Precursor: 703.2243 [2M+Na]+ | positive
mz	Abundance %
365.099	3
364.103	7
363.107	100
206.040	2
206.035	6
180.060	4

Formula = C15H18F2N4OS
Smiles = CN(C)c1nc(CNC(=O)NCCc2c(F)cccc2F)cs1
Instrument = Bruker timsTOF Pro 2
Collision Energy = 40 eV
Ccs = 249.3
